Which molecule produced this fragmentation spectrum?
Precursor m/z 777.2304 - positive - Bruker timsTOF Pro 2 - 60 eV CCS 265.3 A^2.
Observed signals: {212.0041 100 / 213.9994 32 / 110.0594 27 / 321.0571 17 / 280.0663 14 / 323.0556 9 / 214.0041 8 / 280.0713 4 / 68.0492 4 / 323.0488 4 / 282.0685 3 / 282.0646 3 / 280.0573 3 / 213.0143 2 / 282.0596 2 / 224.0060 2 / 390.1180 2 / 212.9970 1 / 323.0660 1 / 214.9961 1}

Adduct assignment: [2M+H]+. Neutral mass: 388.1125. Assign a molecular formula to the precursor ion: C38H43Cl2N8O2S2+. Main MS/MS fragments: 321.0571 C14H14ClN4OS+; 212.0041 C8H7ClN3S+; 110.0594 C6H8NO+; 68.0492 C4H6N+. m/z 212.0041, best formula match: C8H7ClN3S+. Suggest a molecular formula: C19H21ClN4OS. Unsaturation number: 11. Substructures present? thioether, benzene ring, aryl chloride. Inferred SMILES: Cc1noc(C)c1CSc1nnc(-c2ccccc2Cl)n1C1CCCC1.
